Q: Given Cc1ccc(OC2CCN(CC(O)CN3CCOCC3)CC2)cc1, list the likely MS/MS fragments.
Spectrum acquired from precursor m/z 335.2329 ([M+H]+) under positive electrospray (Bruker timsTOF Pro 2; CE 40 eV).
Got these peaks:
m/z  intensidade
70.066  25
82.066  20
96.081  43
97.089  73
98.097  42
100.076  814
140.108  98
141.115  175
144.103  999
161.097  45
204.139  366
248.165  859
